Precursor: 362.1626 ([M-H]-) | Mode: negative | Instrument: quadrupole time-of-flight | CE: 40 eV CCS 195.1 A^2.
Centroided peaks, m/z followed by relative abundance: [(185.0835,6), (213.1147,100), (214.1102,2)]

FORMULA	C20H21N5O2
FRAGMENTS	213.1147 C12H13N4-; 185.0835 C10H9N4-
SMILES	COc1ccc(NC(=O)N2CCCC2c2nc(-c3ccccc3)n[nH]2)cc1
